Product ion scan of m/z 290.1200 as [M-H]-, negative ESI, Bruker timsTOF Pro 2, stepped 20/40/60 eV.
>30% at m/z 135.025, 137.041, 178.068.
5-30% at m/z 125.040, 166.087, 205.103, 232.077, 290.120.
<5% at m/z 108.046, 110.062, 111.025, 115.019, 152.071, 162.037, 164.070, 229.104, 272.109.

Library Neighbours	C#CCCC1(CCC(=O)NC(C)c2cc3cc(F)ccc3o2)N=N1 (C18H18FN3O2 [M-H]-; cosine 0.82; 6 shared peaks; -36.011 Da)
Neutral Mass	291.1271
Formula	C16H18FNO3
Precursor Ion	C16H17FNO3-
Fragments	178.068 C10H9FNO-; 137.041 C8H6FO-; 135.025 C8H4FO-
Smiles	c1cc2oc(C(C)NC(=O)C3CC(C)(O)C3)cc2cc1F
Name	N-[1-(5-fluoro-1-benzofuran-2-yl)ethyl]-3-hydroxy-3-methylcyclobutane-1-carboxamide
